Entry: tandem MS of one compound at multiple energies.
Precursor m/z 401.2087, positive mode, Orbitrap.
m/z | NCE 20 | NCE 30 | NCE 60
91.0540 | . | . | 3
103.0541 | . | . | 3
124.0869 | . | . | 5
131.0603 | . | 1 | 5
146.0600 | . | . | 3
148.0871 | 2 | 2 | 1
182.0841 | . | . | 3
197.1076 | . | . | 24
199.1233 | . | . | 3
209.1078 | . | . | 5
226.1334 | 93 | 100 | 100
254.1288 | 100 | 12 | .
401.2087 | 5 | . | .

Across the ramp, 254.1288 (C15H16N3O+) is the base peak at the low end and 226.1334 (C14H16N3+) at the high end.
{"adduct": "[M+H]+", "fragments": "254.1288 C15H16N3O+; 226.1334 C14H16N3+; 197.1076 C13H13N2+", "formula": "C23H24N6O", "smiles": "Cc1cc(C)nc(NC(Cc2ccccc2)C(=O)NCc2nc3ccccc3[nH]2)n1"}
